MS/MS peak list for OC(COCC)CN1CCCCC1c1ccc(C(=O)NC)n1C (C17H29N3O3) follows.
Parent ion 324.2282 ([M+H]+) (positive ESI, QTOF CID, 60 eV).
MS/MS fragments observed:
Abundant (30-100%): 91.055 [C7H7+], 94.066 [C6H8N+], 107.073 [C7H9N+], 120.081 [C8H10N+], 132.081 [C9H10N+]
Less abundant (5-30%): 79.054 [C6H7+], 93.058 [C6H7N+], 106.064 [C7H8N+], 119.074 [C8H9N+], 131.073 [C9H9N+], 146.097 [C10H12N+], 148.112 [C10H14N+]
